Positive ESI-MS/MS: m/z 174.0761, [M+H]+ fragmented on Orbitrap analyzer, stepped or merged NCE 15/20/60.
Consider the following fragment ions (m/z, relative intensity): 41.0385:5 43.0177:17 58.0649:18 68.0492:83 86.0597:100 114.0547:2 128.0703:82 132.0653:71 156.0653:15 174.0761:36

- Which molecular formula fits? C7H11NO4
- Chemical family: Amino acids, peptides, and analogues
- Structural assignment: CC(=O)N1CC(O)CC1C(=O)O
- What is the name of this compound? (2R,4S)-1-acetyl-4-hydroxypyrrolidine-2-carboxylic acid
